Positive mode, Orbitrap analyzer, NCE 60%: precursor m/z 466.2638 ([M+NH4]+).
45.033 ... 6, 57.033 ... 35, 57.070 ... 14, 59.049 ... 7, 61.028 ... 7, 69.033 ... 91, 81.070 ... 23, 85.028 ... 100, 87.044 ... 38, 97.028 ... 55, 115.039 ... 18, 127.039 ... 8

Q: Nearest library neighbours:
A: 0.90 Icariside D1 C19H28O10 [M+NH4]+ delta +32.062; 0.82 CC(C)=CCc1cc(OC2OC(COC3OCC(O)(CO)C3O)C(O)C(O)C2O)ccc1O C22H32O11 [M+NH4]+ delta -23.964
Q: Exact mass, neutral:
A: 448.2308
Q: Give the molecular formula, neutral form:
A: C21H36O10
Q: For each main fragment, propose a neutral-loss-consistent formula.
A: 97.028 C5H5O2+; 85.028 C4H5O2+; 69.033 C4H5O+
Q: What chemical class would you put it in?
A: Prenol lipids / Terpene glycosides
Q: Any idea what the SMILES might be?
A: CC1(C)C2CCC(COC3OC(COC4OCC(O)(CO)C4O)C(O)C(O)C3O)C1C2
